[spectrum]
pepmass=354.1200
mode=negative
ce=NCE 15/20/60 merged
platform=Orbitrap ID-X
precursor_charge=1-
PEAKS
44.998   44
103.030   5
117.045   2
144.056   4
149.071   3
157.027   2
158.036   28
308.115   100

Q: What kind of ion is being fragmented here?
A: [M+HCOO]-
Q: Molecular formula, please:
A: C16H15N5O2
Q: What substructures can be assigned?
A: lactam, methoxy, nitrile, pyridine, piperazine
Q: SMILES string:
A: COc1cc(N2CCN(c3ccc(C#N)cn3)CC2=O)ccn1
